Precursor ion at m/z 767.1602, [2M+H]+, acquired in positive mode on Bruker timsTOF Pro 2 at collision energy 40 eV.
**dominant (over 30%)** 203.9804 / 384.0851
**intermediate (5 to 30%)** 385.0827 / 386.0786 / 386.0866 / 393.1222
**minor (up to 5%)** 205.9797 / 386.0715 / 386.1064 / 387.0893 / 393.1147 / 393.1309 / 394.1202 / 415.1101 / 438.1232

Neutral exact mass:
383.0774
Best-fit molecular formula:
C16H18FN3O3S2
